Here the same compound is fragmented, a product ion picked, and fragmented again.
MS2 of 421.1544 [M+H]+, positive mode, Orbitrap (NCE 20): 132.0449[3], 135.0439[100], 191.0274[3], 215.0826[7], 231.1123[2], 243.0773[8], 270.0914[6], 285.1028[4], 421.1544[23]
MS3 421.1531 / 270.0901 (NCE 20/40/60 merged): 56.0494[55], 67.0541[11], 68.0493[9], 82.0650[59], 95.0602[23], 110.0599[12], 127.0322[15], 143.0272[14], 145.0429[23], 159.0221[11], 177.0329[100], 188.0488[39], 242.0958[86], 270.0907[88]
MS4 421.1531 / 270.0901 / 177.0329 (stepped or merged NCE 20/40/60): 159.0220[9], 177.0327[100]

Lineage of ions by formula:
C19H25N4O5S+, minus C8H9NO2 gives C11H16N3O3S+
Candidate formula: C19H24N4O5S. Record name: N-[(2H-1,3-BENZODIOXOL-5-YL)METHYL]-1-[(1-ETHYL-1H-IMIDAZOL-4-YL)SULFONYL]PIPERIDINE-4-CARBOXAMIDE. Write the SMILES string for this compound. CCn1cnc(S(=O)(=O)N2CCC(C(=O)NCc3ccc4c(c3)OCO4)CC2)c1.
